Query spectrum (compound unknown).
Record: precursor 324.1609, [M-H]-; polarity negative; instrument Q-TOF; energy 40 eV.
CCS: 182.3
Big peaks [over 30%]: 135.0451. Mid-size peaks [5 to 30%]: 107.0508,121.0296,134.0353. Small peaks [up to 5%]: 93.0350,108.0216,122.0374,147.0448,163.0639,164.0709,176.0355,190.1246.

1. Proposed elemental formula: C20H23NO3
2. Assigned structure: CCCC(C(=O)N1CCOc2ccc(O)cc2C1)c1ccccc1
